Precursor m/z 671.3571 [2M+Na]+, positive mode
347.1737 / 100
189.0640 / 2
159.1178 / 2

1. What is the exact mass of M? 324.1838
2. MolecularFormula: C20H24N2O2
3. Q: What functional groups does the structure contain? amide; benzene ring; pyridine
4. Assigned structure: Cc1cccn(CC(=O)NC2c3ccccc3CCC2(C)C)c1=O
5. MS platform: Bruker timsTOF Pro 2
6. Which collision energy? 60 eV
7. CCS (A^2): 254.1
